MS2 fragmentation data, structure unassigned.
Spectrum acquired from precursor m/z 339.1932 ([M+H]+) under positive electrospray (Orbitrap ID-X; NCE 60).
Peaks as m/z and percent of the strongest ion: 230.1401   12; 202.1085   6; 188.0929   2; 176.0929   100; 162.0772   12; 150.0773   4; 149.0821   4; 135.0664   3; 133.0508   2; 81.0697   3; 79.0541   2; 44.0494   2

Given [M+H]+, one obtains M = 339.1932 - 1.0073 = 338.1859 Da.
There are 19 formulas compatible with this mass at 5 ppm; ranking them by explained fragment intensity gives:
C18H22N6O +1.2 ppm, 100%
C15H23FN6O2 -2.2 ppm, 100%
C10H24ClFN10 +0.4 ppm, 13%
C10H26N8O3S +3.2 ppm, 13%
Result: C18H22N6O (+1.2 ppm, RDBE 11). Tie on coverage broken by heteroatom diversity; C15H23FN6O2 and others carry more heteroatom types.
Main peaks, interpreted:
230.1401 C12H16N5+, loss of C6H7NO
202.1085 C10H12N5+, loss of C8H11NO
176.0929 C8H10N5+, loss of C10H13NO
162.0772 C7H8N5+, loss of C11H15NO
150.0773 C6H8N5+, loss of C12H15NO
Candidate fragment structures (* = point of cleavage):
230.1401 *CC1CCCN(c2ncnc3c2ncn3C)C1
150.0773 *N(*)c1ncnc2c1ncn2C
Our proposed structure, Cc1cccc(OCC2CCCN(c3ncnc4c3ncn4C)C2)n1, matches the formula C18H22N6O.
